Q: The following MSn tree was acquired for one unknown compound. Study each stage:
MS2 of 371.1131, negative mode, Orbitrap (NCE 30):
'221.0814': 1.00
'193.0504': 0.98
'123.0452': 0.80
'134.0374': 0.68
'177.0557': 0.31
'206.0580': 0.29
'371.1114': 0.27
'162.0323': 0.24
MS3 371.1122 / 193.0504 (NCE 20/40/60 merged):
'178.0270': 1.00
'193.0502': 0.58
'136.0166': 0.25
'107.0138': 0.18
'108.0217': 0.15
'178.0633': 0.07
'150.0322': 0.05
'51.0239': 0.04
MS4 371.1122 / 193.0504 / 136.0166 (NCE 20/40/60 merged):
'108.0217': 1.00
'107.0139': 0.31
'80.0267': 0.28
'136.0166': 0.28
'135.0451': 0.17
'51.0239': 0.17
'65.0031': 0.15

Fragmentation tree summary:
C20H19O7-, minus C10H10O3 gives C10H9O4-, minus C3H5O gives C7H4O3-
ADDUCT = [M-H]-
FORMULA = C20H20O7
CLASS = Lignans, neolignans and related compounds > Dibenzylbutane lignans
NAME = [3-(4-hydroxy-3-methoxybenzoyl)-2,3-dimethyloxiran-2-yl]-(4-hydroxy-3-methoxyphenyl)methanone
SMILES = COc1cc(C(=O)C2(C)OC2(C)C(=O)c2ccc(O)c(OC)c2)ccc1O
